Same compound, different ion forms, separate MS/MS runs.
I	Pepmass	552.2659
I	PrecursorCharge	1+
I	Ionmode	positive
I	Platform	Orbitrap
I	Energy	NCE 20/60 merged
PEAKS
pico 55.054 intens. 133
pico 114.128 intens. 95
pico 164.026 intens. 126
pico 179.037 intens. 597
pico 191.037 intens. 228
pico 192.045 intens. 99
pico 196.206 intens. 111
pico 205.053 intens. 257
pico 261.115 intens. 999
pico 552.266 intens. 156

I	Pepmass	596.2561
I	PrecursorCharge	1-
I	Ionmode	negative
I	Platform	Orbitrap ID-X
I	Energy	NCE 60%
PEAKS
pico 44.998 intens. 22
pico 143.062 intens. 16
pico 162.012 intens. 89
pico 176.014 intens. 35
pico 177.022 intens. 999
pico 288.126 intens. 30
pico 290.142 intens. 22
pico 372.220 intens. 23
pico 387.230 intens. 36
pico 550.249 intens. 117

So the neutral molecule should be 551.2586 from 552.2659 as [M+H]+, 551.2579 from 596.2561 as [M+HCOO]-.
From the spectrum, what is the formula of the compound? C31H39Cl2N5
Which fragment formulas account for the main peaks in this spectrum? from the [M+HCOO]- precursor, 550.249 C31H38Cl2N5-; 177.022 C9H6ClN2-; 162.012 C9H5ClN-
Deduced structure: CN(CCCCCCNc1ccnc2cc(Cl)ccc12)CCCCCCNc1ccnc2cc(Cl)ccc12
